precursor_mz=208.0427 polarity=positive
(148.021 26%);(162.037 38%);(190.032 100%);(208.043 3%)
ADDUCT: [M+H]+
FORMULA: C10H9NO2S
PRECURSOR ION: C10H10NO2S+
FRAGMENTS: 190.032 C10H8NOS+, 162.037 C9H8NS+, 148.021 C8H6NS+
SMILES: O=C(O)CCc1nc2ccccc2s1
NAME: 3-(1,3-benzothiazol-2-yl)propanoic acid
INSTRUMENT: Orbitrap ID-X
COLLISION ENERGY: 30% (normalized)
